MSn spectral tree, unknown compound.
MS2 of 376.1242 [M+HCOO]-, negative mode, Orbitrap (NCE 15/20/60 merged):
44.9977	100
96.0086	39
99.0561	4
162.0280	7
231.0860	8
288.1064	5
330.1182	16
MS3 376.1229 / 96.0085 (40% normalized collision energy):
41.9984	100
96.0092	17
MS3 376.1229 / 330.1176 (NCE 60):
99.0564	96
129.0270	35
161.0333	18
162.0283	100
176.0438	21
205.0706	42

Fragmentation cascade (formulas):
C14H17F3N5O4-, minus C10H15F3N4O2 gives C4H2NO2-
C14H17F3N5O4-, minus CH2O2 gives C13H15F3N5O2-
Deduce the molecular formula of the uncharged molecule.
C13H16F3N5O2
Structure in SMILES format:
CC(=O)NCC(=O)N1CCN(c2cc(C(F)(F)F)ncn2)CC1
